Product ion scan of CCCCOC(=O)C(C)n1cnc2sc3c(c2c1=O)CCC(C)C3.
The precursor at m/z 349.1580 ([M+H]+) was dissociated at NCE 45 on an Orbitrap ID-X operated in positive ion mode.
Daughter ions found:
194.063 (5%); 221.075 (100%); 247.090 (6%); 293.096 (37%); 349.158 (8%)
